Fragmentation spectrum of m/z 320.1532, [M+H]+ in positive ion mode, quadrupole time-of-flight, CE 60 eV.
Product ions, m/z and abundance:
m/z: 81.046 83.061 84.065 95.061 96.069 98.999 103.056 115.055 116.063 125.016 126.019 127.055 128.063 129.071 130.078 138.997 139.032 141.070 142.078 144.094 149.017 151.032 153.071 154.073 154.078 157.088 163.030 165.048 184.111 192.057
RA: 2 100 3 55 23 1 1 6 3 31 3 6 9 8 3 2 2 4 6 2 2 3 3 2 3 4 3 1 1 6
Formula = C17H22ClN3O
Smiles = Cn1cncc1CNCC1(c2cccc(Cl)c2)CCOCC1
